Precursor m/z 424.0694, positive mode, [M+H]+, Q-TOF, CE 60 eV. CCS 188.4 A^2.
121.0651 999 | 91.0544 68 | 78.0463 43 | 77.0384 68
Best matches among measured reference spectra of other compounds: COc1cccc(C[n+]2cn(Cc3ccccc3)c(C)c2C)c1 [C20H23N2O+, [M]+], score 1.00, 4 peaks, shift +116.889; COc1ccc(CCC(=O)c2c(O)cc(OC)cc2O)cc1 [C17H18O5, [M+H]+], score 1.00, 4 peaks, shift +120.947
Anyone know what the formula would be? C18H22BrN3O2S
What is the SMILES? COc1ccc(CN2CCCN(C(=O)c3nc(C)sc3Br)CC2)cc1
